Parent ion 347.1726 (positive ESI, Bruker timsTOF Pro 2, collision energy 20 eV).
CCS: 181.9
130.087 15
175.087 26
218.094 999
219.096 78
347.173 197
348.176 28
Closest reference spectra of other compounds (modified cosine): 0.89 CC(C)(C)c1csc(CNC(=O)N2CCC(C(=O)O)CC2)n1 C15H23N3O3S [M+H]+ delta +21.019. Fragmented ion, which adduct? [M+H]+. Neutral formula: C17H22N4O4. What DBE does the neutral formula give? 9. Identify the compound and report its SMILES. COc1ccc2c(c1)nc(CNC(=O)N1CCCC(C(=O)O)C1)n2C.
